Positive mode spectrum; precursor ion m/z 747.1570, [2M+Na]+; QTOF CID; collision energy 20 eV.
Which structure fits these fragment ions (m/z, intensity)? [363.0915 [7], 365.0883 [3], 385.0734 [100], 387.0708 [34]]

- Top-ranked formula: C18H16ClFN2O3
